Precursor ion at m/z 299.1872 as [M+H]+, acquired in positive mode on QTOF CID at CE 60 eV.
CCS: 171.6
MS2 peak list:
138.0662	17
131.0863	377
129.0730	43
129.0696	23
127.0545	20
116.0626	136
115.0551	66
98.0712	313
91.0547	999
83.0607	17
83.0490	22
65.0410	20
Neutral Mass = 298.1794
Precursor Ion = C17H23N4O+
Fragments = 131.0863 C10H11+, 116.0626 C9H8+, 115.0551 C9H7+, 98.0712 C4H8N3+, 91.0547 C7H7+
Diagnostic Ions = 91.0547 = benzyl/tropylium
Formula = C17H22N4O
Rdbe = 9
Groups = amide; secondary amine; benzene ring; pyrazole
Smiles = CNCC(=O)Nc1c(C)cnn1C1CCCc2ccccc21
